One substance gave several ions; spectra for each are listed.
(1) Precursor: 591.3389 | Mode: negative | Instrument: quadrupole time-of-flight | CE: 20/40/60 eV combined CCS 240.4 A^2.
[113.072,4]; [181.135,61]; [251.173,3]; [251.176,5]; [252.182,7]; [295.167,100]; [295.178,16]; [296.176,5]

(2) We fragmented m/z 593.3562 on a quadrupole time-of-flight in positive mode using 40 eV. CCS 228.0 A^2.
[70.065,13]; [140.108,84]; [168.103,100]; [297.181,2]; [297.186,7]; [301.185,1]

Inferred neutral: 296.1731 from 591.3389 as [2M-H]-, 296.1745 from 593.3562 as [2M+H]+
1. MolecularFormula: C15H24N2O4
2. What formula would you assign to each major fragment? from the [2M-H]- precursor, 295.167 C15H23N2O4-; 251.176 C14H23N2O2-; 181.135 C10H17N2O-; 113.072 C5H9N2O-
3. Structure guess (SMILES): CCCC(=O)N1CCCC1C(=O)N1CCCC(C(=O)O)C1
